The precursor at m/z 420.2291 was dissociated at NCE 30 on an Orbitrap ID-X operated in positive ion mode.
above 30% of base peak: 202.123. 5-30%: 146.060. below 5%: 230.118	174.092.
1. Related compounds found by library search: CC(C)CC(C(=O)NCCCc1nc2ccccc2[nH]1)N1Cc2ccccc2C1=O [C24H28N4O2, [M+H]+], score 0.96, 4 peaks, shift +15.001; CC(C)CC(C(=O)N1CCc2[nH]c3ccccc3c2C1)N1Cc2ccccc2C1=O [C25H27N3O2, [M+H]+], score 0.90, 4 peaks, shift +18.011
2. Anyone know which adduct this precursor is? [M+H]+
3. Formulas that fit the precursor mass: C12H28F3N9O4 (+0.4 ppm), C25H29N3O3 (+2.2 ppm), C15H35F2N5O2S2 (+4.3 ppm); 44 CHNOPSFCl formulas within 5 ppm
4. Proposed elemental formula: C25H29N3O3
5. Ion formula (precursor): C25H30N3O3+
6. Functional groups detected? amide, lactam, methoxy, benzene ring, indole
7. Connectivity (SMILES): COc1ccc2[nH]cc(CCNC(=O)C(CC(C)C)N3Cc4ccccc4C3=O)c2c1
8. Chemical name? EiM08-27871
